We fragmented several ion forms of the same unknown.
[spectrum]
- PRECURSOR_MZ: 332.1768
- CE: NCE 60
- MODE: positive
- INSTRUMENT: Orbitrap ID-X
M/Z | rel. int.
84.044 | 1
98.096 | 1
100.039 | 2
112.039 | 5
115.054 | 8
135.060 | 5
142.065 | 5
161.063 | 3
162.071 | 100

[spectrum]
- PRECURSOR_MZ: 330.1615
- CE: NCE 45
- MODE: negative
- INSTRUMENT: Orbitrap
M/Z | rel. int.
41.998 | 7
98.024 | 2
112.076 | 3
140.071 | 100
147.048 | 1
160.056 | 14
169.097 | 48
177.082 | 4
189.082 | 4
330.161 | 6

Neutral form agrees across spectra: 331.1695 from 332.1768 as [M+H]+, 331.1688 from 330.1615 as [M-H]-.
Question: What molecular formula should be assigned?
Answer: C18H22FN3O2
Question: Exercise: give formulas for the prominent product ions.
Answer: from the [M+H]+ precursor, 162.071 C10H9FN+, 161.063 C10H8FN+, 142.065 C10H8N+, 115.054 C9H7+, 112.039 C5H6NO2+
Question: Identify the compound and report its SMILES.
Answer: CC(C)NC(=O)C1CC(=O)N(CCc2c[nH]c3ccc(F)cc23)C1
